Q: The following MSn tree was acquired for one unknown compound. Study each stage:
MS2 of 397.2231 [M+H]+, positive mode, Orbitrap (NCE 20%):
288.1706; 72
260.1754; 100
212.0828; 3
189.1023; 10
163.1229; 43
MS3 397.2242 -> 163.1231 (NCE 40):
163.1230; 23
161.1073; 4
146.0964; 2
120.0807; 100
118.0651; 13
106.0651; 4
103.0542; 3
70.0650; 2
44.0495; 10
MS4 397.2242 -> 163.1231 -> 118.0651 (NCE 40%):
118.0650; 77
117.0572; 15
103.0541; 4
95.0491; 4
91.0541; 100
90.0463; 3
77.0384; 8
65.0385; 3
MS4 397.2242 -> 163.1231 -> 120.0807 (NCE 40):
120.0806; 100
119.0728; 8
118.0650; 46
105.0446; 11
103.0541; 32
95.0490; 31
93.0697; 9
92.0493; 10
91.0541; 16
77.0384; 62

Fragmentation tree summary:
C22H29N4O3+ -(C12H14N2O3)-> C10H15N2+ -(C2H7N)-> C8H8N+
C22H29N4O3+ -(C12H14N2O3)-> C10H15N2+ -(C2H5N)-> C8H10N+
From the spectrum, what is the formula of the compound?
C22H28N4O3
Report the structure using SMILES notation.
c1ccccc1N1CCN(C(=O)NC(C(=O)Nc2ccc(O)cc2)C(C)C)CC1
